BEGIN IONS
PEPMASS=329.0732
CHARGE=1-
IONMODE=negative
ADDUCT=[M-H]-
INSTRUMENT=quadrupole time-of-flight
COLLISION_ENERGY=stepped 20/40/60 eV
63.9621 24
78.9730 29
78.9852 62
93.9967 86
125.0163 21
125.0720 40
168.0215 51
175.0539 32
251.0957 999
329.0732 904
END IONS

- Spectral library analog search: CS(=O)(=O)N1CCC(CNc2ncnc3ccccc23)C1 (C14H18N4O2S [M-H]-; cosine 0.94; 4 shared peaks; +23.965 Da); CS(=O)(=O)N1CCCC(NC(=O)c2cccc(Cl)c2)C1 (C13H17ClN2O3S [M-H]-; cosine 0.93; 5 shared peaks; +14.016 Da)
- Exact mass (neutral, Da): 330.0805
- MolecularFormula: C14H19ClN2O3S
- Major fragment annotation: 251.0957 C13H16ClN2O-; 168.0215 C8H7ClNO-; 125.0720 C6H9N2O-; 93.9967 CH4NO2S-; 78.9852 CH3O2S-
- Groups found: amide, sulfonamide, benzene ring, pyrrolidine, aryl chloride
- What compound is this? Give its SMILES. Cc1ccc(C(=O)NCC2CCN(S(C)(=O)=O)C2)cc1Cl
- Title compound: 3-chloro-N-[(1-methanesulfonylpyrrolidin-3-yl)methyl]-4-methylbenzamide
